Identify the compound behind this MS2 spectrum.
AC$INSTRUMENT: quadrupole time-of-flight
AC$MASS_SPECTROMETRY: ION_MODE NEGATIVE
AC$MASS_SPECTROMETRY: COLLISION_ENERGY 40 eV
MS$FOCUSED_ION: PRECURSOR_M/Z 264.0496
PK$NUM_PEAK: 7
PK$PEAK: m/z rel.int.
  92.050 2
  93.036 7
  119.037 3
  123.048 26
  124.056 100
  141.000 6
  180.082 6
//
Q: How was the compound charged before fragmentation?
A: [M-H]-
Q: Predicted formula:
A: C13H12FNO2S
Q: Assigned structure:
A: Cc1ccc(NS(=O)(=O)c2ccccc2)c(F)c1
